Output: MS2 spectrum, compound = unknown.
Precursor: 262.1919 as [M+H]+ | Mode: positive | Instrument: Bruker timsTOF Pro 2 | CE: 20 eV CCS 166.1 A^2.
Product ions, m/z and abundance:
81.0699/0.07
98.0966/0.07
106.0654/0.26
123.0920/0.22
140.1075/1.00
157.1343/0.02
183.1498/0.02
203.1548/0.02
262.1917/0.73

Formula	C15H23N3O
Smiles	CC(=O)NC1CCC(NC(C)c2ccccn2)CC1
Name	N-(4-{[1-(pyridin-2-yl)ethyl]amino}cyclohexyl)acetamide
